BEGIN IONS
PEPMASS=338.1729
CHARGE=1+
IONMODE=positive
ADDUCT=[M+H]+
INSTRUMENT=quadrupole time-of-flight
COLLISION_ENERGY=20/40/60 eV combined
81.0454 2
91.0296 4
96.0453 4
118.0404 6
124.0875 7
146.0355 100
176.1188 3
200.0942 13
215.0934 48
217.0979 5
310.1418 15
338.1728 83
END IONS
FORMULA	C17H19N7O
SMILES	CN(Cc1ncccn1)C1CCN(C(=O)c2cc3ncccn3n2)C1
